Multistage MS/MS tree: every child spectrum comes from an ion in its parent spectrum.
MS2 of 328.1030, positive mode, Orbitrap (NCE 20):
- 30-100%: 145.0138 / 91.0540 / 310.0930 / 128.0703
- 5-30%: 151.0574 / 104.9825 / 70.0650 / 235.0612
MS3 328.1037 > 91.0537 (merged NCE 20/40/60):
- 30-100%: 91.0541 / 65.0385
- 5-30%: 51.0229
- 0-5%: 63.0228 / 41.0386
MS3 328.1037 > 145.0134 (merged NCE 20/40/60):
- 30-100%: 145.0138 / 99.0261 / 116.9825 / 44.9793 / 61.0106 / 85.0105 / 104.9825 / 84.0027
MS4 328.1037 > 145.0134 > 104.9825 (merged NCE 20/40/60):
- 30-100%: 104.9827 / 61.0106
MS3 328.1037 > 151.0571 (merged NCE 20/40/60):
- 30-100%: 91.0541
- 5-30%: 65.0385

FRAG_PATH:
C15H22NO3S2+ -(C8H15NO3S2)-> C7H7+
C15H22NO3S2+ -(C9H13NO3)-> C6H9S2+ -(C3H4)-> C3H5S2+
1. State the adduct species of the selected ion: [M+H]+
2. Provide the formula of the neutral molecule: C15H21NO3S2
3. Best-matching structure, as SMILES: O=C(COCc1ccccc1)NCC1(O)CSCCSC1
